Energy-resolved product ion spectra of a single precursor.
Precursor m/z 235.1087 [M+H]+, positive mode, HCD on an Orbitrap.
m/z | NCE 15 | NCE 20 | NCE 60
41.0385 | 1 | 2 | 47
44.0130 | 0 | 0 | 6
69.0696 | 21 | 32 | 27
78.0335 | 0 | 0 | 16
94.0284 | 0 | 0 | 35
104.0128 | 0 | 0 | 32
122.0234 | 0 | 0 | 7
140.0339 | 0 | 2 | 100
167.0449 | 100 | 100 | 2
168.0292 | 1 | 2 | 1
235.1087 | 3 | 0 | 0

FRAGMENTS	167.0449 C7H7N2O3+; 104.0128 C6H2NO+; 94.0284 C5H4NO+; 78.0335 C5H4N+; 69.0696 C5H9+; 41.0385 C3H5+
FORMULA	C12H14N2O3
SMILES	CC1(NC(=O)c2cccc(C(=O)O)n2)CCC1
